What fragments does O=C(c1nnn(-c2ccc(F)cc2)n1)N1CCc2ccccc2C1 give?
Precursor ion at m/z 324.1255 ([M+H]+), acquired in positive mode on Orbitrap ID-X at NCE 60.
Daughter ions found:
abundant: [83.029, 110.040, 115.054 [C9H7+], 117.070 [C9H9+], 132.081 [C9H10N+], 142.065 [C10H8N+], 160.076 [C10H10NO+]]
less abundant: [105.070 [C8H9+]]
